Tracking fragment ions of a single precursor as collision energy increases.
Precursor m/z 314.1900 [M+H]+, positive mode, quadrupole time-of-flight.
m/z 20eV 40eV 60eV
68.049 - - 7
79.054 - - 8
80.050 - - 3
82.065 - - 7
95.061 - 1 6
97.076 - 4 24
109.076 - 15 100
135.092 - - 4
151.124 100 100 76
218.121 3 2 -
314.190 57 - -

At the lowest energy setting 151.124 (C9H15N2+) is the base peak; at the highest, 109.076 (C6H9N2+) is.
Question: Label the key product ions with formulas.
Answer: 151.124 C9H15N2+, 109.076 C6H9N2+, 97.076 C5H9N2+
Question: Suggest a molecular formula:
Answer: C15H27N3O2S
Question: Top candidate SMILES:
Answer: Cc1cc(C)n(CC(C)CNC2CCCC2S(C)(=O)=O)n1
